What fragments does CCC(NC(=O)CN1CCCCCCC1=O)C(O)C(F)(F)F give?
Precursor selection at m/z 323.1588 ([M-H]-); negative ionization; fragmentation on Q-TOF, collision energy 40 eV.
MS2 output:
68.995	8	CF3-
84.009	13	C3H2NO2-
96.045	6	C5H6NO-
96.081	5	C6H10N-
112.040	39	C5H6NO2-
126.055	5	C6H8NO2-
126.093	23	C7H12NO-
140.107	18	C8H14NO-
143.083	9	C6H11N2O2-
166.087	5	C9H12NO2-
184.099	9	C9H14NO3-
207.151	6
224.116	42	C11H16N2O3-
225.160	17	C12H21N2O2-
235.146	15	C13H19N2O2-
253.155	100	C13H21N2O3-
